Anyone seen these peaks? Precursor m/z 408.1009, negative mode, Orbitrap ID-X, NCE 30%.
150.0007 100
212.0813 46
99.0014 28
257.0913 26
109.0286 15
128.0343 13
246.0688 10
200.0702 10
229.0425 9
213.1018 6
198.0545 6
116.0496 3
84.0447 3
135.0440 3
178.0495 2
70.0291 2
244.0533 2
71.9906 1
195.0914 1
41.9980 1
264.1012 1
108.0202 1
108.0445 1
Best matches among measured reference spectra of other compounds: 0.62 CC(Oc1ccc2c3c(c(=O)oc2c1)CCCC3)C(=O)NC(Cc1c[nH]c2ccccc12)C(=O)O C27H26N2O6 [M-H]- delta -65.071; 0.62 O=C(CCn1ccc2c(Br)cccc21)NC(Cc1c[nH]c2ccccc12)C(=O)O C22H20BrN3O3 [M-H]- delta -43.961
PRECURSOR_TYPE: [M-H]-
neutral_monoisotopic_mass: 409.1096
Chemical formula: C21H19N3O4S
Fragment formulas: 257.0913 C14H13N2O3-, 229.0425 C12H9N2OS-, 213.1018 C13H13N2O-, 150.0007 C7H4NOS-, 128.0343 C5H6NO3-
Single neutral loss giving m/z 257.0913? C7H5NOS
